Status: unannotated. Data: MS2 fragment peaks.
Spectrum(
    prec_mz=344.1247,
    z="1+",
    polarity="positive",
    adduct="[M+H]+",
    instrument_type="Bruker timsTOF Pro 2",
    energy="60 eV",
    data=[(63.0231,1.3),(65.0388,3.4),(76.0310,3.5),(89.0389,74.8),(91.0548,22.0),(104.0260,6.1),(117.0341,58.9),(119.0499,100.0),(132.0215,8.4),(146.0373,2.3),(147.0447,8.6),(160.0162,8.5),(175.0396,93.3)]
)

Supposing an [M+H]+ ion, M works out to 344.1247 - 1.0073 = 343.1174 Da.
Considering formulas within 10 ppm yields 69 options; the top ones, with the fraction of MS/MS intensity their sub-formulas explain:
C10H17N9O3S -0.2 ppm, 100%
C14H18FN3O6 -1.6 ppm, 100%
C17H17N3O5 +1.8 ppm, 100%
C15H22NO6P -3.1 ppm, 100%
C12H18ClN7O3 +4.3 ppm, 100%
Result: C17H17N3O5 (+1.8 ppm, RDBE 11). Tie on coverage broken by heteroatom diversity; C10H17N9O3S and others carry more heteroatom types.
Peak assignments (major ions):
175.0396 C10H7O3+, loss of C7H11N3O2
147.0447 C9H7O2+, loss of C8H11N3O3
119.0499 C8H7O+, loss of C9H11N3O4
117.0341 C8H5O+, loss of C9H13N3O4
104.0260 C5H2N3+, loss of C12H16O5
91.0548 C7H7+, loss of C10H11N3O5
89.0389 C7H5+, loss of C10H13N3O5
Suggested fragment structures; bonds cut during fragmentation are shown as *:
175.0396 *C(=O)c1cc2cccc(OC)c2o1
147.0447 *c1cc2cccc(OC)c2o1
119.0499 *c1cc2cccc(*)c2o1
117.0341 *c1cc2cccc(*)c2o1
All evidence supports C17H17N3O5 with the connectivity COc1cccc2cc(C(=O)N3CCOCC3c3nnc(C)o3)oc12.
Positional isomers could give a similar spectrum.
